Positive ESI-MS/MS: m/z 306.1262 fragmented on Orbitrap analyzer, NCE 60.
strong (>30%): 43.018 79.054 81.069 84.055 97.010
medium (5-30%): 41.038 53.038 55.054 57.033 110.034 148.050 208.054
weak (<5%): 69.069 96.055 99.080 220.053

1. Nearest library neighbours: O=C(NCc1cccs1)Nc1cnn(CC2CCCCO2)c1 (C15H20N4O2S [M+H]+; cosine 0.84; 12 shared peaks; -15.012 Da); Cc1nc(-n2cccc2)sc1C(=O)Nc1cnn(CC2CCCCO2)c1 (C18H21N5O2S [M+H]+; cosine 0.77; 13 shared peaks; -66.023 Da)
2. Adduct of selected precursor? [M+H]+
3. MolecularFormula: C15H19N3O2S
4. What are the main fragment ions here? 110.034 C4H4N3O+; 97.010 C5H5S+; 84.055 C3H6N3+; 81.069 C6H9+; 79.054 C6H7+; 55.054 C4H7+; 53.038 C4H5+; 43.018 C2H3O+
5. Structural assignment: O=C(Cc1ccsc1)Nc1cnn(CC2CCCCO2)c1
